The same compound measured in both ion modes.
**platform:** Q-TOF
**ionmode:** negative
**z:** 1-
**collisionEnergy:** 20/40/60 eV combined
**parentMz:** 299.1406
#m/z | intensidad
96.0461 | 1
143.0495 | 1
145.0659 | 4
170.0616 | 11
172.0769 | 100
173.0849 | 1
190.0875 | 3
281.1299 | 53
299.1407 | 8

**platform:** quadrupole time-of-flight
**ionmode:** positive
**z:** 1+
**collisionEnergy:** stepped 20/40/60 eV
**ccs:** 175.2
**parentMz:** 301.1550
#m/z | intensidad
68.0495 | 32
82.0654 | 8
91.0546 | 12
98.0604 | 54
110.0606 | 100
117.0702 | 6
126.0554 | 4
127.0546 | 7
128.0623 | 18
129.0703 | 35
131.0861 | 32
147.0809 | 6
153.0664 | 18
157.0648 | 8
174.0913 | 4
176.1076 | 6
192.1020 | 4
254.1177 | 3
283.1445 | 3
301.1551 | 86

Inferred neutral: 300.1479 from 299.1406 as [M-H]-, 300.1477 from 301.1550 as [M+H]+
formula: C17H20N2O3
fragments: from the [M+H]+ precursor, 131.0861 C10H11+, 129.0703 C10H9+, 110.0606 C6H8NO+, 98.0604 C5H8NO+, 68.0495 C4H6N+
smiles: Cc1noc(C)c1CNC(=O)C1(O)CCc2ccccc2C1
